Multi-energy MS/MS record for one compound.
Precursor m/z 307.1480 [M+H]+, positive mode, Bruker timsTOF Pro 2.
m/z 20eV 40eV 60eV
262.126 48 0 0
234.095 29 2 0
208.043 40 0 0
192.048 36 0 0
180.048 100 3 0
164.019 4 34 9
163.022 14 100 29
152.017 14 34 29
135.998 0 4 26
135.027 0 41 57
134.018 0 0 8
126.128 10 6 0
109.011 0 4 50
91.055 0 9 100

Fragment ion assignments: 262.126 C15H20NOS+; 234.095 C13H16NOS+; 208.043 C10H10NO2S+; 192.048 C10H10NOS+; 180.048 C9H10NOS+; 164.019 C8H6NOS+; 163.022 C9H7OS+; 152.017 C7H6NOS+. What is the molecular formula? C16H22N2O2S. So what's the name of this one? 2-[(1-carbamoylethyl)sulfanyl]-N-[2-(1-methylcyclopropyl)ethyl]benzamide. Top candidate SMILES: CC(Sc1ccccc1C(=O)NCCC1(C)CC1)C(N)=O.
